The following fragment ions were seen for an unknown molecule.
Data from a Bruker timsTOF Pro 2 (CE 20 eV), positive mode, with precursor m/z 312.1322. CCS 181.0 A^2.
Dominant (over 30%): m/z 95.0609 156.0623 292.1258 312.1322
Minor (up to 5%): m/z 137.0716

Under [M+H]+, neutral M equals 312.1322 - 1.0073 = 311.1249 Da.
Taking C15H16F3N3O from the 36 candidates at 10 ppm (+1.2 ppm error, RDBE 8).
Fragment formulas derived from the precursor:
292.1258 C15H16F2N3O+, loss of hydrogen fluoride (FH)
156.0623 C8H8F2N+, loss of C7H9FN2O
137.0716 C7H9N2O+, loss of C8H8F3N
95.0609 C5H7N2+, loss of C10H10F3NO
These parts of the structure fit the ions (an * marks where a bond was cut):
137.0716 *C(=O)CCc1cnn(C)c1
95.0609 *Cc1cnn(C)c1
Everything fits Cc1cc(NC(=O)CCc2cnn(C)c2)ccc1C(F)(F)F, a C15H16F3N3O molecule.
